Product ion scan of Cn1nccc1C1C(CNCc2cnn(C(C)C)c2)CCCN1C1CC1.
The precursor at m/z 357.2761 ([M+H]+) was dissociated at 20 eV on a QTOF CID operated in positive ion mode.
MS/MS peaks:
81.0452:7 123.0925:100 149.1081:4 152.1190:23 206.1656:70 218.1661:5 300.2180:3 328.2498:6 357.2770:28
CCS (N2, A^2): 189.6
